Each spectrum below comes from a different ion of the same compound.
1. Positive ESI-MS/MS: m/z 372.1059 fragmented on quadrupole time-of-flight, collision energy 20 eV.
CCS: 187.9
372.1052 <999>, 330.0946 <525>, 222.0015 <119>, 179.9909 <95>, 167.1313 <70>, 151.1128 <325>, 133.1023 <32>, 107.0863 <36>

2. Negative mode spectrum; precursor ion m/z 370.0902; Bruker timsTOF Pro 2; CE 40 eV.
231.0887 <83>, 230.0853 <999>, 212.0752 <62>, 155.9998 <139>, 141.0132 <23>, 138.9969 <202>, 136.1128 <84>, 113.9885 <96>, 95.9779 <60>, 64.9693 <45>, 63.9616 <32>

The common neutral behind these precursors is 371.0986 from 372.1059 as [M+H]+; 371.0975 from 370.0902 as [M-H]-.
formula	C15H21N3O4S2
fragments	from the [M+H]+ precursor, 330.0946 C13H20N3O3S2+; 167.1313 C10H17NO+; 151.1128 C10H15O+; 133.1023 C10H13+; 107.0863 C8H11+
smiles	C(C)(=O)Nc1ncc(S(=O)(=O)NC2C3CCOC3C23CCCC3)s1
name	N-[5-({4-oxaspiro[bicyclo[3.2.0]heptane-6,1'-cyclopentan]-7-yl}sulfamoyl)-1,3-thiazol-2-yl]acetamide
